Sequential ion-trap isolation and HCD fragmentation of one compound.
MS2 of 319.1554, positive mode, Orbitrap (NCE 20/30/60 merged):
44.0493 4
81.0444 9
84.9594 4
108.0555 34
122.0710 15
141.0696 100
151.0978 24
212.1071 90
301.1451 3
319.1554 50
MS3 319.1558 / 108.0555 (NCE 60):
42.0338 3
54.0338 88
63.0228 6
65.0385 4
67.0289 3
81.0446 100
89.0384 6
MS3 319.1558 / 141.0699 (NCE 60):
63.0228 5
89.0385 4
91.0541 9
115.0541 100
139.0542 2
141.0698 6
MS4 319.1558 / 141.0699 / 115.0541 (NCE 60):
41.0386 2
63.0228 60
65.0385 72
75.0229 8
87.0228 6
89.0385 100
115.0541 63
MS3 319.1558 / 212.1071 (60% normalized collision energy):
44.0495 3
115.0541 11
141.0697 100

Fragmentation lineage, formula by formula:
C19H19N4O+, minus C14H13NO gives C5H6N3+
C19H19N4O+, minus C8H10N4O gives C11H9+, minus C2H2 gives C9H7+
C19H19N4O+, minus C5H5N3 gives C14H14NO+
1. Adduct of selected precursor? [M+H]+
2. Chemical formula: C19H18N4O
3. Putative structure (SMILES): O=C(Cc1cccc2ccccc12)NCCn1ccn2nccc12
